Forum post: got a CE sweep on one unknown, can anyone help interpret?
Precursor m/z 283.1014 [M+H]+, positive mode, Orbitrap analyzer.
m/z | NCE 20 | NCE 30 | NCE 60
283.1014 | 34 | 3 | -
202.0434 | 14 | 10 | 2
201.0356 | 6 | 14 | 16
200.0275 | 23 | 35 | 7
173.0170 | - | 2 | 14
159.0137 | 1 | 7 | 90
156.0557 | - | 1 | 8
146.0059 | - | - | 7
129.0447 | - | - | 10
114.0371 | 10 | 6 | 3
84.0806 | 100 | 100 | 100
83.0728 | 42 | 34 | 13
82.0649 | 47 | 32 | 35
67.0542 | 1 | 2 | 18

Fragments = 202.0434 C10H8N3S+; 201.0356 C10H7N3S+; 200.0275 C10H6N3S+; 173.0170 C9H5N2S+; 159.0137 C9H5NS+; 84.0806 C5H10N+; 83.0728 C5H9N+; 82.0649 C5H8N+
Formula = C15H14N4S
Smiles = N#Cc1ccc(-c2csc(NN=C3CCCC3)n2)cc1
Name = Remodelin
